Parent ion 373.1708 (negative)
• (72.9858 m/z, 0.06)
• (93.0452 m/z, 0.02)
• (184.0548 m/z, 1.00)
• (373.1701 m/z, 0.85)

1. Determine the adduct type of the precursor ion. [M-H]-
2. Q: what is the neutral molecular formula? C19H26N4O2S
3. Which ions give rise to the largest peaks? 184.0548 C7H10N3OS-
4. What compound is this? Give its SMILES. CC(C)Cc1ccccc1CNC(=O)Nc1nnc(C2CCOCC2)s1
5. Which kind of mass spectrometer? Bruker timsTOF Pro 2
6. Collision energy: 20/40/60 eV combined
7. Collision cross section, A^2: 211.7
